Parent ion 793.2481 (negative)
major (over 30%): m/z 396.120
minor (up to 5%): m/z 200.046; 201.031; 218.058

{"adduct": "[2M-H]-", "formula": "C20H19N3O6", "smiles": "c1ccc(OC)cc1C(CC(=O)O)NC(=O)Cn1c(=O)[nH]c2ccccc2c1=O", "instrument": "Bruker timsTOF Pro 2", "collision_energy": "40 eV", "ccs": "256.0"}
